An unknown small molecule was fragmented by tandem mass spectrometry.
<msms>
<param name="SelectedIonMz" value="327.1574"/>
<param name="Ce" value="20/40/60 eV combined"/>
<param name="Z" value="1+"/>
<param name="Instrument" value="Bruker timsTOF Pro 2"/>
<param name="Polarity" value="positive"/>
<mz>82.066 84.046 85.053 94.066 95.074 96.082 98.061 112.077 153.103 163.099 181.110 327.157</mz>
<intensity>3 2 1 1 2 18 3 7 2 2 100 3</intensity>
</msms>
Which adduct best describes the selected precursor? [M+H]+. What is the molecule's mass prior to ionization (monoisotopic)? 326.1491. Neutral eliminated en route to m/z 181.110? C8H6N2O. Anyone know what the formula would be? C16H18N6O2. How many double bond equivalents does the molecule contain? 11. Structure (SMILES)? OC1(Cn2ccnn2)CCN(Cc2nc(-c3ccccc3)no2)C1.
